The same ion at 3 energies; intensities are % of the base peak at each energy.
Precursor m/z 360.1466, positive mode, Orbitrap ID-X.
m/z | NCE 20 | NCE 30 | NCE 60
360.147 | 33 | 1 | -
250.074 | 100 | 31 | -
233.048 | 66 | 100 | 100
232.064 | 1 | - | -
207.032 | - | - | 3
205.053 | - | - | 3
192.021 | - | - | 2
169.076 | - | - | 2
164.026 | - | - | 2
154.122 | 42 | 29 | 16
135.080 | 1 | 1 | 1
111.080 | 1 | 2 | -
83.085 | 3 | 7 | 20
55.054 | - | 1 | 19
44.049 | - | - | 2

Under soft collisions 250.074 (C12H13ClN3O+) leads; under hard collisions 233.048 (C12H10ClN2O+) leads.
adduct: [M+H]+
formula: C19H22ClN3O2
smiles: n1c(-c2ccc(Cl)cc2)ccc(=O)n1CCNC(=O)CC1CCCC1
